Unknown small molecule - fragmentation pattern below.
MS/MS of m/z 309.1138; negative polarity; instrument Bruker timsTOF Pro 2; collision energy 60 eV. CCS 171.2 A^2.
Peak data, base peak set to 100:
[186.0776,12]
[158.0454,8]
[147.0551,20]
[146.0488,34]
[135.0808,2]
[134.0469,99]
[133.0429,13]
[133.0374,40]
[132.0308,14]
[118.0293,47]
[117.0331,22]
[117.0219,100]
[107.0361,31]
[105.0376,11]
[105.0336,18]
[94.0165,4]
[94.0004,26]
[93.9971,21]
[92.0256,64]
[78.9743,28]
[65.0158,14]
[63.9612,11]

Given [M-H]-, one obtains M = 309.1138 + 1.0073 = 310.1211 Da.
Entry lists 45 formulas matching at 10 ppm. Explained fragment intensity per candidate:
C12H18N6O2S -0.4 ppm, 96%
C13H19N4O3P +5.2 ppm, 93%
C10H23N4O3PS -5.7 ppm, 89%
Discriminating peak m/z 63.9612: C12H18N6O2S explains as O2S-; C13H19N4O3P has no candidate.
Preferred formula C12H18N6O2S -- -0.4 ppm, RDBE 7, strongest fragment support.
Main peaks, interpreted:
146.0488 C6H4N5-, loss of C6H13NO2S
134.0469 C5H4N5-, loss of C7H13NO2S
133.0374 C5H3N5-, loss of C7H14NO2S
117.0219 C5HN4-, loss of C7H16N2O2S
78.9743 HNO2S-, loss of C12H16N5
Fragment-to-structure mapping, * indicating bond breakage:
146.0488 *CNc1ncnc2[nH]ncc12
134.0469 *Nc1ncnc2[nH]ncc12
133.0374 *Nc1ncnc2[nH]ncc12
117.0219 *c1ncnc2[nH]ncc12
The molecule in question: N-[(1-methanesulfonylpiperidin-4-yl)methyl]-1H-pyrazolo[3,4-d]pyrimidin-4-amine (C12H18N6O2S), SMILES CS(=O)(=O)N1CCC(CNc2ncnc3[nH]ncc23)CC1.
